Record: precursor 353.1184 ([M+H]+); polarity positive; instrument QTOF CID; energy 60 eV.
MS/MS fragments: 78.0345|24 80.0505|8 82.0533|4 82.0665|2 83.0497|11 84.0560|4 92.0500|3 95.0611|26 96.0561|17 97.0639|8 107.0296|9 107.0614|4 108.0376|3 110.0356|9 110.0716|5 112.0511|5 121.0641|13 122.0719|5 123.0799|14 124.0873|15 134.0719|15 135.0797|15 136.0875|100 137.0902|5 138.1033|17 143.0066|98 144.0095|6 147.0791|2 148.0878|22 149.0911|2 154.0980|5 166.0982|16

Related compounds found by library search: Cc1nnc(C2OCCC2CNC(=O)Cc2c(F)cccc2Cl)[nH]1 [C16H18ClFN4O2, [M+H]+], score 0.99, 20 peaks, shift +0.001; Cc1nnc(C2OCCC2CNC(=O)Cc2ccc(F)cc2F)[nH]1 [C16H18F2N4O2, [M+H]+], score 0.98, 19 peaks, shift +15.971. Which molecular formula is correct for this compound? C16H18ClFN4O2. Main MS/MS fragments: 154.0980 C7H12N3O+; 143.0066 C7H5ClF+; 124.0873 C6H10N3+; 110.0716 C5H8N3+; 107.0296 C7H4F+; 97.0639 C6H9O+; 96.0561 C4H6N3+; 83.0497 C5H7O+. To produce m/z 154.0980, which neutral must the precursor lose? C9H7ClFNO. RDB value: 9. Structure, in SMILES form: Cc1nnc(C2OCCC2CNC(=O)Cc2cccc(Cl)c2F)[nH]1.
